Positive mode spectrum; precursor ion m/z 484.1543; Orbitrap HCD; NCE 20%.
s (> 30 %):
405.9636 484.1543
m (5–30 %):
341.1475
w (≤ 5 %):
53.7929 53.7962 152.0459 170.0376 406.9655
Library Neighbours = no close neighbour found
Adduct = [M+H]+
Neutral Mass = 483.1473
Formula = C24H23ClFN5O3
Rdbe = 15
Class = Amines
Groups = methoxy, aniline nitrogen, benzene ring, imidazole, pyrimidine, aryl fluoride, aryl chloride
Smiles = O=c1n(Cc2c(F)cccc2Cl)c(=O)c2c(nc3n2CC(C)CN3c2cccc(OC)c2)n1C
